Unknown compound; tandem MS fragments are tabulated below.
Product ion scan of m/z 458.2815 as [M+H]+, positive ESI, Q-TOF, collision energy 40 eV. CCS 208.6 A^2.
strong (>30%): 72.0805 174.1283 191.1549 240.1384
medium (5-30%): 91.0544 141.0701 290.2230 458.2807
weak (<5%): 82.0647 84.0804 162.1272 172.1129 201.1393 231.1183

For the [M+H]+ case the neutral comes to 458.2815 - 1.0073 = 457.2742 Da.
Formula: C29H35N3O2, +2.8 ppm, RDBE 14 (one of 85 candidates at 10 ppm).
Peak-by-peak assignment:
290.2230 C17H28N3O+, loss of C12H8O
240.1384 C16H18NO+, loss of C13H18N2O
191.1549 C12H19N2+, loss of C17H17NO2
174.1283 C12H16N+, loss of C17H20N2O2
141.0701 C11H9+, loss of C18H27N3O2
91.0544 C7H7+, loss of C22H29N3O2; benzyl/tropylium
72.0805 C4H10N+, loss of C25H26N2O2; valine immonium
Fragmentation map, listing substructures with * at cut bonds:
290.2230 *NC(C(=O)NC1CCN(Cc2ccccc2)CC1)C(C)C
240.1384 *C(NC(=O)Cc1cccc2ccccc12)C(C)C
191.1549 *NC1CCN(Cc2ccccc2)CC1
174.1283 *C1CCN(Cc2ccccc2)CC1
Thus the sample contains N-(1-benzylpiperidin-4-yl)-3-methyl-2-[2-(naphthalen-1-yl)acetamido]butanamide (C29H35N3O2), drawn as CC(C)C(NC(=O)Cc1cccc2ccccc12)C(=O)NC1CCN(Cc2ccccc2)CC1.
